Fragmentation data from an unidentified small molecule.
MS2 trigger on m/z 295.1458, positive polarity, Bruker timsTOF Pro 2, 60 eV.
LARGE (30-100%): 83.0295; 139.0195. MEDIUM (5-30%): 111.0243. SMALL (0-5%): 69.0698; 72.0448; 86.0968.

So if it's [M+H]+, the molecule itself is 295.1458 - 1.0073 = 294.1385 Da.
10 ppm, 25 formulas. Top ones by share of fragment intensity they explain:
C8H19FN8OS -0.5 ppm, 100%
C15H19FN2O3 +1.9 ppm, 100%
C10H20ClFN6O +4.8 ppm, 87%
Result: C15H19FN2O3 (+1.9 ppm, RDBE 7). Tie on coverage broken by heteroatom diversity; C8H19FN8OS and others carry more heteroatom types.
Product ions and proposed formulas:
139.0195 C7H4FO2+, loss of C8H16N2O
111.0243 C6H4FO+, loss of C9H16N2O2
83.0295 C5H4F+, loss of C10H16N2O3
The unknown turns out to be N-cyclopentyl-3-[(4-fluoro-2-hydroxyphenyl)formamido]propanamide; its formula is C15H19FN2O3 and its SMILES is O=C(CCNC(=O)c1ccc(F)cc1O)NC1CCCC1.
